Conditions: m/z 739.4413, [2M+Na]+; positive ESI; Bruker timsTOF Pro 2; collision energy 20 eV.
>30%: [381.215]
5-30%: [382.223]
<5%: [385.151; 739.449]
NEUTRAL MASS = 358.2256
FORMULA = C21H30N2O3
PRECURSOR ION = C42H60N4NaO6+
